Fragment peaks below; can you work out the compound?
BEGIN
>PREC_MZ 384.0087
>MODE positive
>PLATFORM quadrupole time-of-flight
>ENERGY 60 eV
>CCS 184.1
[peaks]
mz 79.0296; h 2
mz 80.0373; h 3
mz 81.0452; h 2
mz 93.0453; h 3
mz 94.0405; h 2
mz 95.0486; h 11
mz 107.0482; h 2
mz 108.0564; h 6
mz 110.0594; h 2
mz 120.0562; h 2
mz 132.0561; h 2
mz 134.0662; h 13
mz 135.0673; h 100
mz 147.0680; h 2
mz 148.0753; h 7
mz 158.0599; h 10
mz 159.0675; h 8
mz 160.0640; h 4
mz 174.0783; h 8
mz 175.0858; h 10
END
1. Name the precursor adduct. [M+H]+
2. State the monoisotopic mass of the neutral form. 383.0011
3. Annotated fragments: 174.0783 C8H8N5+, 80.0373 C4H4N2+
4. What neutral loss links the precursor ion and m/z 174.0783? C6H4Cl2O2S
5. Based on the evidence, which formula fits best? C14H11Cl2N5O2S
6. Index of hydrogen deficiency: 11
7. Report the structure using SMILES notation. Cc1cc(NS(=O)(=O)c2cc(Cl)cc(Cl)c2)n(-c2ncccn2)n1
